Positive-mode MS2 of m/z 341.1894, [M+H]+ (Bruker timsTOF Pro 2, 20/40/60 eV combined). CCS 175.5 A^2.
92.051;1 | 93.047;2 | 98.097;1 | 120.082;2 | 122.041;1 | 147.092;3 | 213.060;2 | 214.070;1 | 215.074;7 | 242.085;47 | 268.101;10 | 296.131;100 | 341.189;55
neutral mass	340.1812
candidate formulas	C18H21FN6 (+2.8 ppm), C14H26F2N2O5 (+3.4 ppm), C13H27F2N4O2P (-5.4 ppm); 40 CHNOPSFCl formulas within 10 ppm
formula	C18H21FN6
precursor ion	C18H22FN6+
smiles	CN(C)C1CCCN(c2ccc3nnc(-c4ccccc4F)n3n2)C1
